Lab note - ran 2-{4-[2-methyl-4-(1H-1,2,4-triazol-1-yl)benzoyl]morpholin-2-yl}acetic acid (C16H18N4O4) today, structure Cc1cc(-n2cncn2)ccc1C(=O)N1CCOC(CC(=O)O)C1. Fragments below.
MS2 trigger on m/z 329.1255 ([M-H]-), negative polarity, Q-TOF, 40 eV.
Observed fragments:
# Abundant [> 30 %]
158.0727
# Less abundant [5–30 %]
131.0618 202.0627
# Low abundance [≤ 5 %]
130.0538 157.0648
CCS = 176.2
